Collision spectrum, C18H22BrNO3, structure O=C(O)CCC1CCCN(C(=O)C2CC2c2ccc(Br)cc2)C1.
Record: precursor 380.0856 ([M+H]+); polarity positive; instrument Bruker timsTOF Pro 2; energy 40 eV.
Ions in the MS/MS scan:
high [>30%] | 144.057 [C10H8O+]
mid [5-30%] | 96.081 [C6H10N+],116.063 [C9H8+],140.107 [C8H14NO+],158.118 [C8H16NO2+]
low [<5%] | 115.054 [C9H7+]
